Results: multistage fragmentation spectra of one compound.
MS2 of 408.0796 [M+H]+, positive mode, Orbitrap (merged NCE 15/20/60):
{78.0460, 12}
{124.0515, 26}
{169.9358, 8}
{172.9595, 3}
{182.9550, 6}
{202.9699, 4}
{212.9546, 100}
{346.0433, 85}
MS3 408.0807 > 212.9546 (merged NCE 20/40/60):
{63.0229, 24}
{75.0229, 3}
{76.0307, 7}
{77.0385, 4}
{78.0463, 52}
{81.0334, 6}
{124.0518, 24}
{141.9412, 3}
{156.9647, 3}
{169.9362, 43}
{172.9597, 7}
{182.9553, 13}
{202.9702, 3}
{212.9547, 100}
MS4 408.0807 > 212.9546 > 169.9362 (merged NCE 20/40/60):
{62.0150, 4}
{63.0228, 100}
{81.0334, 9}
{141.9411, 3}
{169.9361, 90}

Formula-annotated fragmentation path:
C19H23BrNO4+ -(C11H17NO2)-> C8H6BrO2+ -(C2H3O)-> C6H3BrO+
What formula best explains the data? C19H22BrNO4. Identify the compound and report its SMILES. COc1ccc(Br)c(C(=O)NCC(OCCO)c2ccc(C)cc2)c1.
